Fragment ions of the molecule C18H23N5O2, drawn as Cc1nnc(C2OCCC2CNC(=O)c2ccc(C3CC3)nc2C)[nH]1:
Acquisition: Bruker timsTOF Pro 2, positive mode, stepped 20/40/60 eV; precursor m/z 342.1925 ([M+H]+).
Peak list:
(105.0705 6) (115.0549 5) [C9H7+] (117.0580 40) [C8H7N+] (130.0658 5) [C9H8N+] (131.0735 8) [C9H9N+] (132.0813 53) [C9H10N+] (136.0875 6) [C7H10N3+] (154.0984 7) [C7H12N3O+] (160.0766 81) [C10H10NO+] (166.0983 9) [C8H12N3O+]
(189.1028 5) [C11H13N2O+] (342.1930 100) [C18H24N5O2+]
Ion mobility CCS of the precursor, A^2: 188.2
